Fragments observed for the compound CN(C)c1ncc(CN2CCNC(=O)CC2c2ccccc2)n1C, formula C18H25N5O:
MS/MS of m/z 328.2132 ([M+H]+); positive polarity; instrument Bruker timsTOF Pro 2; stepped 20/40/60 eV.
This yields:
[
(94.053 : 3)
(95.061 : 8)
(103.055 : 4)
(111.080 : 3)
(126.103 : 7)
(131.050 : 6)
(138.103 : 100)
(174.092 : 4)
(203.119 : 4)
(328.214 : 48)
]
Collision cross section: 175.9
